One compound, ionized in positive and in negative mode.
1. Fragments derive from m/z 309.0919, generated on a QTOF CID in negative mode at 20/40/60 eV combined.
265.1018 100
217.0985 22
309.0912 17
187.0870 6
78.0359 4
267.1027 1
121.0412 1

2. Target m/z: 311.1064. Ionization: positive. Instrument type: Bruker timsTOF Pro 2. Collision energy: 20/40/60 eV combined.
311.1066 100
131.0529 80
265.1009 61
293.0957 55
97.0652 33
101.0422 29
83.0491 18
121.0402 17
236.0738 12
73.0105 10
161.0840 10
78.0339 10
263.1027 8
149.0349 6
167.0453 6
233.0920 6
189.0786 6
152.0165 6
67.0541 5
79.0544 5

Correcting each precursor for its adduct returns 310.0992 from 309.0919 as [M-H]-; 310.0991 from 311.1064 as [M+H]+.
{"formula": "C14H18N2O4S", "fragments": "from the [M-H]- precursor, 265.1018 C13H17N2O2S-; 217.0985 C12H13N2O2-; 187.0870 C11H11N2O-; 78.0359 C5H4N-", "smiles": "CSC1(CNC(=O)c2ccc(C(=O)O)nc2)CCOCC1", "name": "5-({[4-(methylsulfanyl)oxan-4-yl]methyl}carbamoyl)pyridine-2-carboxylic acid"}
